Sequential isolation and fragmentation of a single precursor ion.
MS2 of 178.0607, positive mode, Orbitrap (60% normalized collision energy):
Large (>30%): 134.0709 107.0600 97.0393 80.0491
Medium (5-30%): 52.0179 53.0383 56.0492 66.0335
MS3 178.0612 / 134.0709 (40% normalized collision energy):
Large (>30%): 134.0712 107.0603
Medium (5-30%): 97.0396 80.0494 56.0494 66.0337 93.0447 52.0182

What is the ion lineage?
C8H8N3O2+, minus CO2 gives C7H8N3+
Question: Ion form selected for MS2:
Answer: [M+H]+
Question: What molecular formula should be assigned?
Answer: C8H7N3O2
Question: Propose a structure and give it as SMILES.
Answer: Cc1cn2ccnc(C(=O)O)c2n1
